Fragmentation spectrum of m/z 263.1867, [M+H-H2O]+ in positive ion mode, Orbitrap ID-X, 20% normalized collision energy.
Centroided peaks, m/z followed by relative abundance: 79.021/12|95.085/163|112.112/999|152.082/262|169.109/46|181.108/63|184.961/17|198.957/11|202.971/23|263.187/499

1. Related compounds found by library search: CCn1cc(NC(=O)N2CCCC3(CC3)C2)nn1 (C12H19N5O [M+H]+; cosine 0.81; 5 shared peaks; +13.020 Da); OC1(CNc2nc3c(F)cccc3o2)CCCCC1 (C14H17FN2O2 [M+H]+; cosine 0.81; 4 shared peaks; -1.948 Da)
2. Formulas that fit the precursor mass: C14H24N4O2 (+0.2 ppm), C9H25ClN8 (+3.3 ppm), C11H25FN4O3 (-3.9 ppm), C13H28O6 (+5.0 ppm)
3. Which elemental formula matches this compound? C14H24N4O2
4. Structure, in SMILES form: CCc1nn(C)cc1NC(=O)NCC1(O)CCCCC1
